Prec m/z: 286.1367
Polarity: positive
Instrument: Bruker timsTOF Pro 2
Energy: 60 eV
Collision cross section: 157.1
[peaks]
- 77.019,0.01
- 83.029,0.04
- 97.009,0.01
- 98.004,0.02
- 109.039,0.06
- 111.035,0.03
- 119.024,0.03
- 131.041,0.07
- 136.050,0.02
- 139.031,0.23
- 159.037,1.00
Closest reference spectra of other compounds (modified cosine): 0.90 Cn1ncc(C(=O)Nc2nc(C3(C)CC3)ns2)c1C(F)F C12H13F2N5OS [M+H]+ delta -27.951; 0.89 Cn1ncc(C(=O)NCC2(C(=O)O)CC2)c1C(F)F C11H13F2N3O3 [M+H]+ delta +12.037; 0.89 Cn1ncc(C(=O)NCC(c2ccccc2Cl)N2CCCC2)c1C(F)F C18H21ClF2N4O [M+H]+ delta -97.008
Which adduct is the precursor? [M+H-CH3OH]+
Candidate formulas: C14H21F2N3O3 (+1.7 ppm), C14H24ClF4N (+7.2 ppm), C16H28ClNOS (-7.5 ppm); 31 CHNOPSFCl formulas within 10 ppm
What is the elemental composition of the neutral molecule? C14H21F2N3O3
Parent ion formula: C13H18F2N3O2+
Fragment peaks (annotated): 159.037 C6H5F2N2O+; 139.031 C6H4FN2O+; 131.041 C5H5F2N2+
Q: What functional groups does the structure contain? ester, amide, methoxy, pyrazole
What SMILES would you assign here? COC(=O)C(C)(C)C(C)(C)NC(=O)c1cnn(C)c1C(F)F
